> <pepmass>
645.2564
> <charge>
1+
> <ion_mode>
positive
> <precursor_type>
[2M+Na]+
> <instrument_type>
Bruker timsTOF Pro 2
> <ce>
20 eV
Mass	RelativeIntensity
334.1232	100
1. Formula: C16H19F2NO3
2. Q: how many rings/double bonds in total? 7
